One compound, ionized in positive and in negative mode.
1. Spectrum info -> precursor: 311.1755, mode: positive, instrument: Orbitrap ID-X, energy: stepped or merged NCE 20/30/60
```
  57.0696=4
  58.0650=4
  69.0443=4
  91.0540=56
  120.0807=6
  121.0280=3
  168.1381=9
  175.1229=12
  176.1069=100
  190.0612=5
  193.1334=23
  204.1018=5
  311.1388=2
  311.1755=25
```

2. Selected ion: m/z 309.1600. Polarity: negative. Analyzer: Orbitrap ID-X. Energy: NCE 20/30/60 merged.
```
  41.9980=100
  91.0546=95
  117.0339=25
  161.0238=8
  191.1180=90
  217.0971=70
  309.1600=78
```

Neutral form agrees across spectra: 310.1682 from 311.1755 as [M+H]+; 310.1673 from 309.1600 as [M-H]-.
Composition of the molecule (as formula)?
C19H22N2O2
Major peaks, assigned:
from the [M+H]+ precursor, 193.1334 C11H17N2O+; 176.1069 C11H14NO+; 175.1229 C11H15N2+; 120.0807 C8H10N+; 91.0540 C7H7+
Assign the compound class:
Benzene and substituted derivatives
Tentative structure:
O=C(Cc1ccccc1)NCCCNC(=O)Cc1ccccc1
